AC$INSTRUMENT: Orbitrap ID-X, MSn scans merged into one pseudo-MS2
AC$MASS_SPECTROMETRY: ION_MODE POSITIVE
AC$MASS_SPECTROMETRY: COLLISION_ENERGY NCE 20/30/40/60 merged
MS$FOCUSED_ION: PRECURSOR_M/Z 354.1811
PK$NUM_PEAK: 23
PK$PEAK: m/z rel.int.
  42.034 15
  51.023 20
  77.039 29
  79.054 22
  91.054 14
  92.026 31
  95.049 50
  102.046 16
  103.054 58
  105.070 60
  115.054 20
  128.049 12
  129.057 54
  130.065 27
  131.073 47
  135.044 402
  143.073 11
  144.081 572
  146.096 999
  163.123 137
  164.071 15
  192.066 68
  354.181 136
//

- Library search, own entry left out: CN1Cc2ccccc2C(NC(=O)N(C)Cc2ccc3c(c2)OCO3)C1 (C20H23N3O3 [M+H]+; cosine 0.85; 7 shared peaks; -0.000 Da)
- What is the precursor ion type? [M+H]+
- Monoisotopic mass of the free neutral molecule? 353.1739
- Possible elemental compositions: C20H23N3O3 (-0.3 ppm), C10H21F2N9O3 (+0.8 ppm), C16H27F3NO2P (+1.9 ppm), C15H24ClN7O (+2.1 ppm); 22 CHNOPSFCl formulas within 5 ppm
- Which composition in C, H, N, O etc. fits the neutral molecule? C20H23N3O3
- Peak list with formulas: 192.066 C10H10NO3+; 163.123 C10H15N2+; 146.096 C10H12N+; 144.081 C10H10N+; 135.044 C8H7O2+
- Candidate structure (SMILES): O=C(CNC(=O)c1ccccc1OC)NC1CN(C)Cc2ccccc21
